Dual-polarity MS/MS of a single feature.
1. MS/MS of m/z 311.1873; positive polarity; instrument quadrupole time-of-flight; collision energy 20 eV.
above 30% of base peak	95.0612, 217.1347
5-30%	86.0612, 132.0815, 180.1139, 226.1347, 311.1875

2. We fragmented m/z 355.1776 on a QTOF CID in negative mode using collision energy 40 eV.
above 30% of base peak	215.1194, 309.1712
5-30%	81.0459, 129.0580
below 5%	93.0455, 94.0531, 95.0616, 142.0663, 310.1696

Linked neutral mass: 310.1800 from 311.1873 as [M+H]+; 310.1794 from 355.1776 as [M+HCOO]-
Q: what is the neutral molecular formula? C18H22N4O
What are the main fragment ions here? from the [M+H]+ precursor, 217.1347 C13H17N2O+; 180.1139 C9H14N3O+; 132.0815 C9H10N+; 95.0612 C5H7N2+; 86.0612 C4H8NO+
Structural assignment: Cc1n[nH]cc1CN1CCOCC1Cc1c[nH]c2ccccc12
